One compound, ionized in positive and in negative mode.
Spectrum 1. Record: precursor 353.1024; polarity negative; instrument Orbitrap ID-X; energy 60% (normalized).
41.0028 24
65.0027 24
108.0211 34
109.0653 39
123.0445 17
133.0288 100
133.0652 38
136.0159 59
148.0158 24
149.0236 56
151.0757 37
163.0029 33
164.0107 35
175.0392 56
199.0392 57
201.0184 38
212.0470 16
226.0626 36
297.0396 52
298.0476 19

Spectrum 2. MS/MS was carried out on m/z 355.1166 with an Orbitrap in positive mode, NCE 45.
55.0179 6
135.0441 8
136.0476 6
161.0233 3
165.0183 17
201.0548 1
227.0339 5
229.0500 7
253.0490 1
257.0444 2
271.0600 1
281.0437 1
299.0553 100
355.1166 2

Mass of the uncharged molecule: 354.1097 from 353.1024 as [M-H]-, 354.1093 from 355.1166 as [M+H]+.
1. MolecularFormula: C20H18O6
2. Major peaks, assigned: from the [M+H]+ precursor, 299.0553 C16H11O6+; 229.0500 C13H9O4+; 227.0339 C13H7O4+; 135.0441 C8H7O2+
3. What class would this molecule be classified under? Phenylpropanoids and polyketides > Isoflavonoids
4. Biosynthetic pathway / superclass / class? Shikimates and Phenylpropanoids > Isoflavonoids > Isoflavones
5. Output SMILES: c1cc(-c2coc3c(CC=C(C)C)c(O)cc(O)c3c2=O)c(O)cc1O
6. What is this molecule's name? 2,3-Dehydrokievitone
7. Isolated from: Phaseolus vulgaris, Lupinus luteus, Phaseolus lunatus, among others
